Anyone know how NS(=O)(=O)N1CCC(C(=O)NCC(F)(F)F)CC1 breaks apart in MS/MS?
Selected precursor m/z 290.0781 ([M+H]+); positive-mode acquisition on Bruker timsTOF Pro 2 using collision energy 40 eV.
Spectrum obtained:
# Large (above 30% of base peak)
82.0653 / 84.0809
# Medium (5-30%)
163.0543 / 245.0575 / 109.0071 / 80.0495
# Small (below 5%)
146.0269 / 191.0107 / 67.0419 / 191.0502
Ion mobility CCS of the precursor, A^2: 156.7
